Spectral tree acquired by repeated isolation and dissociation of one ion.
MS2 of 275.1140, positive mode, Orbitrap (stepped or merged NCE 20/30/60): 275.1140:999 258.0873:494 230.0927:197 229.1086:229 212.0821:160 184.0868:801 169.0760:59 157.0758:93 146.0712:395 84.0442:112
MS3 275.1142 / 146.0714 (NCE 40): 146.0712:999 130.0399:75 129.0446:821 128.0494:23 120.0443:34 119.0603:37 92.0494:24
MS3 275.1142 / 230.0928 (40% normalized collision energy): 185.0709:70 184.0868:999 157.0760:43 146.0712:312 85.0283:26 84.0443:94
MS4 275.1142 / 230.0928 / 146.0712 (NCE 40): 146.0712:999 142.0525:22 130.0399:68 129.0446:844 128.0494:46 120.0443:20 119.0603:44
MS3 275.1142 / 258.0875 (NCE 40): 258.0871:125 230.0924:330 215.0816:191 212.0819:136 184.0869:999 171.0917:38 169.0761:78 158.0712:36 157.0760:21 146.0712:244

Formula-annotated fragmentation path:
C13H15N4O3+, minus C5H7NO3 gives C8H8N3+
C13H15N4O3+, minus CH3NO gives C12H12N3O2+, minus C4H4O2 gives C8H8N3+
C13H15N4O3+, minus H3N gives C13H12N3O3+
- What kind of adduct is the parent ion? [M+H]+
- Anyone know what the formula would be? C13H14N4O3
- Candidate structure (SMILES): NC(=O)CCC(Nc1ncnc2ccccc12)C(=O)O
